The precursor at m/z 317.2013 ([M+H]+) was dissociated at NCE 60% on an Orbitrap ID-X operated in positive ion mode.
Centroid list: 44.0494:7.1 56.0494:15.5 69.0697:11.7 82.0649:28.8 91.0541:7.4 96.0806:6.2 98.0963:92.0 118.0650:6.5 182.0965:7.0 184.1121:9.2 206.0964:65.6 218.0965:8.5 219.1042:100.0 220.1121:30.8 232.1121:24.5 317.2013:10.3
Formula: C22H24N2
Smiles: c1ccc(-c2cc(CCC3CCNCC3)c3ccccc3n2)cc1
Name: Pipequaline
